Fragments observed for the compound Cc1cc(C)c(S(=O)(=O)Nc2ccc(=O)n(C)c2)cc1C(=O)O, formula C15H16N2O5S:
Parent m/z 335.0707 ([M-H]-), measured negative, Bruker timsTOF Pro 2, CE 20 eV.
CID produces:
mz,Abund,Ion
123.056,0.22,C6H7N2O-
148.053,0.03,C9H8O2-
168.025,0.27,C8H8O2S-
169.033,1.00,C8H9O2S-
187.019,0.69,C6H7N2O3S-
227.119,0.18,
291.080,0.23,C14H15N2O3S-
335.072,1.00,C15H15N2O5S-
